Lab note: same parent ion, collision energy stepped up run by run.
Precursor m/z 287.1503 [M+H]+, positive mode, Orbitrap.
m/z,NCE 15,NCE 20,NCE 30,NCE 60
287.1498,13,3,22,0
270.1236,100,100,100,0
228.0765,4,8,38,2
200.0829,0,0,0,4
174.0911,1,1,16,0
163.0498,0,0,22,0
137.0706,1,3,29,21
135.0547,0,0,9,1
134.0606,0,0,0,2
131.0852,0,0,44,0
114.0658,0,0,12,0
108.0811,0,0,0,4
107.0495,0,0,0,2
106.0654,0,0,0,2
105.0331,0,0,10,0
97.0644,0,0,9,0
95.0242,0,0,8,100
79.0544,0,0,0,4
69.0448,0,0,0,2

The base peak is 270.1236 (C15H16N3O2+) when the collision energy is low and 95.0242 (C4H3N2O+) when it is high.
Question: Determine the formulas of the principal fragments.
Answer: 270.1236 C15H16N3O2+, 228.0765 C12H10N3O2+, 163.0498 C8H7N2O2+, 137.0706 C7H9N2O+, 95.0242 C4H3N2O+
Question: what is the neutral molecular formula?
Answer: C15H18N4O2
Question: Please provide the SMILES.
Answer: Cc1ccc(C(N)=O)cc1NC(=O)c1cnn(C(C)C)c1
